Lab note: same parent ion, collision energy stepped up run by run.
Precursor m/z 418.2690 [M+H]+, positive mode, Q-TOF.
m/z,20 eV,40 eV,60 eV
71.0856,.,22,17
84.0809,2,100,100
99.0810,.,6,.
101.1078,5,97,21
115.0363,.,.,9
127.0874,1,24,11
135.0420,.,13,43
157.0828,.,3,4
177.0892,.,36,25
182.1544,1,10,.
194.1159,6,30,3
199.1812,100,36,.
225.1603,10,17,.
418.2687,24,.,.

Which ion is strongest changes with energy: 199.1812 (C11H23N2O+) at the low end, 84.0809 (C5H10N+) at the high end.
- Note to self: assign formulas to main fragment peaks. 225.1603 C12H21N2O2+, 199.1812 C11H23N2O+, 194.1159 C9H15F3N+, 177.0892 C9H12F3+, 135.0420 C6H6F3+, 127.0874 C6H11N2O+, 101.1078 C5H13N2+, 84.0809 C5H10N+
- Which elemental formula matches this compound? C21H34F3N3O2
- Compound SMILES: CCC(CC)C(=O)N1CCC(NC(=O)NC23CCC(C(F)(F)F)(CC2)CC3)CC1
